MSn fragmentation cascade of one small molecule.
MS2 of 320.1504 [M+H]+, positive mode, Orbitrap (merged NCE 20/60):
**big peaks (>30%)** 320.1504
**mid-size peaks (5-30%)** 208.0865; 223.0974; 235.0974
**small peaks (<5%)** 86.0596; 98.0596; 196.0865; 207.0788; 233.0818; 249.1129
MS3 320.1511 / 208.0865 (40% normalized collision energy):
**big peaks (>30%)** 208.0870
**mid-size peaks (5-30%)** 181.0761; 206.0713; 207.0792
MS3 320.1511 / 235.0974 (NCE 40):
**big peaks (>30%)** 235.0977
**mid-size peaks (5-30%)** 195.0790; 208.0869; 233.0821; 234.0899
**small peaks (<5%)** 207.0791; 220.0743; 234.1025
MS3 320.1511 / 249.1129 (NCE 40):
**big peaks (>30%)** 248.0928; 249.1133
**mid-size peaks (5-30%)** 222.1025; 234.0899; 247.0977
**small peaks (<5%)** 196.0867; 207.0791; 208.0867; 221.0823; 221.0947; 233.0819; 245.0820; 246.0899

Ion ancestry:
C18H18N5O+, minus C5H8N2O gives C13H10N3+
C18H18N5O+, minus C4H7NO gives C14H11N4+
C18H18N5O+, minus C3H5NO gives C15H13N4+
{"formula": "C18H17N5O", "smiles": "Cc1cc(N=CN2CCOCC2)n2c(nc3ccccc32)c1C#N", "name": "3-methyl-1-[(4-morpholinylmethylene)amino]pyrido[1,2-a]benzimidazole-4-carbonitrile"}
